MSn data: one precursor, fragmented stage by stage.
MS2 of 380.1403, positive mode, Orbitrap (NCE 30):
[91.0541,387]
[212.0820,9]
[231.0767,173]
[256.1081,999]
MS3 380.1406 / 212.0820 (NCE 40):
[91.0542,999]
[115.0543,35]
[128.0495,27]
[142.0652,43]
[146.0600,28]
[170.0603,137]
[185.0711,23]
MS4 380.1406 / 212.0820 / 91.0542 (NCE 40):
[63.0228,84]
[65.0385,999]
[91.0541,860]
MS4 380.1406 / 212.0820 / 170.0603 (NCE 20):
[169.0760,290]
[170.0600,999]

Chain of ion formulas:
C21H19FN3O3+, minus C9H9FO2 gives C12H10N3O+, minus C5H3N3O gives C7H7+
C21H19FN3O3+, minus C9H9FO2 gives C12H10N3O+, minus CH2N2 gives C11H8NO+
adduct: [M+H]+
formula: C21H18FN3O3
smiles: O=C(c1cnc(OCc2ccccc2)cn1)N1CCOc2cccc(F)c2C1
